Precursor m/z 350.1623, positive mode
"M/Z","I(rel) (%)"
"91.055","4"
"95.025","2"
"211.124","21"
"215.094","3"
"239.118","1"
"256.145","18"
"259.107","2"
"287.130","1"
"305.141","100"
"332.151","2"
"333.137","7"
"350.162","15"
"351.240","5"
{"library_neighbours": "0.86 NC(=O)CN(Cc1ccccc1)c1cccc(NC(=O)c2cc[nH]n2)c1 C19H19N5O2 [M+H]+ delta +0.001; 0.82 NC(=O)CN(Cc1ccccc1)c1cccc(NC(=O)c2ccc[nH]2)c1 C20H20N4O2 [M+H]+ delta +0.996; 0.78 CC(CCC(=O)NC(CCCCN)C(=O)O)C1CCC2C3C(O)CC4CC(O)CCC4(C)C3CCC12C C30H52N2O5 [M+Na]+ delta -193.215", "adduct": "[M+H]+", "candidate_formulas": "C16H28FNO2S2 (+1.4 ppm), C19H19N5O2 (+3.3 ppm), C16H23N5O2S (-6.4 ppm), C17H29Cl2NO2 (-7.2 ppm), C11H26F2N3O5P (-8.0 ppm); 51 CHNOPSFCl formulas within 10 ppm", "formula": "C19H19N5O2", "diagnostic_ions": "91.055 = benzyl/tropylium", "rdbe": "13", "smiles": "NC(=O)CN(Cc1ccccc1)c1cccc(NC(=O)c2cnc[nH]2)c1", "instrument": "Bruker timsTOF Pro 2", "collision_energy": "20 eV", "ccs": "188.1"}
